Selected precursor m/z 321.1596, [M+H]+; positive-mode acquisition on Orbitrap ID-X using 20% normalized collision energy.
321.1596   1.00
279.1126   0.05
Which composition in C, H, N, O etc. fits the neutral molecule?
C20H20N2O2
What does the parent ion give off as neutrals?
C3H6 (propene) to 279.1126
What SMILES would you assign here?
Cc1ccc2c(NC(=O)c3ccc(OC(C)C)cc3)cccc2n1
Record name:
4-isopropoxy-N-(2-methylquinolin-5-yl)benzamide
